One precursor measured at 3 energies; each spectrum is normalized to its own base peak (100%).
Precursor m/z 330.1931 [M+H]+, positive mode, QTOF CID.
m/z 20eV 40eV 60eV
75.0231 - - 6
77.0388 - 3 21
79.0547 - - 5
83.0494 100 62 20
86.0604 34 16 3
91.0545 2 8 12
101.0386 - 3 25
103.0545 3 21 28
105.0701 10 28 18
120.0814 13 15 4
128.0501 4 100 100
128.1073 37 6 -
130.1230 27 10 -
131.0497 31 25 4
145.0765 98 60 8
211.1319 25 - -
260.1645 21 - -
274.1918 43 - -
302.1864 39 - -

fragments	260.1645 C16H22NO2+; 131.0497 C9H7O+; 130.1230 C7H16NO+; 128.1073 C7H14NO+; 120.0814 C8H10N+; 105.0701 C8H9+; 103.0545 C8H7+; 101.0386 C8H5+
formula	C17H23N5O2
smiles	CCN(CC1CCOC1)C(=O)C(Cc1ccccc1)n1cnnn1
